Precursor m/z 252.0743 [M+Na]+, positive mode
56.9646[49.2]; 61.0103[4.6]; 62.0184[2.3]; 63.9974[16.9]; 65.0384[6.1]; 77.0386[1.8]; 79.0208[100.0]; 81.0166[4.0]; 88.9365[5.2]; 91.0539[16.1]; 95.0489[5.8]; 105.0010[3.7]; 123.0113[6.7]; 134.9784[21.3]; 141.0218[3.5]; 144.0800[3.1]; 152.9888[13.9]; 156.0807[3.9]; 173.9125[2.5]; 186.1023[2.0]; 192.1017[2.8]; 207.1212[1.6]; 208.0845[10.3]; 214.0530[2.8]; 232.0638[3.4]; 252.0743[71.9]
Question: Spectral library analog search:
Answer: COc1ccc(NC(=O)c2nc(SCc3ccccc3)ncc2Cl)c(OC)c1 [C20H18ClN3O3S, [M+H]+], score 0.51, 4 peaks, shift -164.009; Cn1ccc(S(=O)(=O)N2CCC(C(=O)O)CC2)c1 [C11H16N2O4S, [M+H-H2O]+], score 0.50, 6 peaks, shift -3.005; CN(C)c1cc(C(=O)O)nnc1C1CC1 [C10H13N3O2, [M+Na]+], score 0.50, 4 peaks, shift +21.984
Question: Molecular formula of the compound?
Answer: C12H11N3O2
Question: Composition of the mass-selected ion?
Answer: C12H11N3NaO2+
Question: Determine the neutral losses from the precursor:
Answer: CO2 (carbon dioxide) to 208.0845
Question: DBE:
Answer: 9
Question: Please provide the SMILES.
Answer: O=C(O)c1nnn(-c2ccccc2)c1C1CC1
Question: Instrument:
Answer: Orbitrap ID-X, MSn scans merged into one pseudo-MS2
Question: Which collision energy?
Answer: merged NCE 15/20/40/60
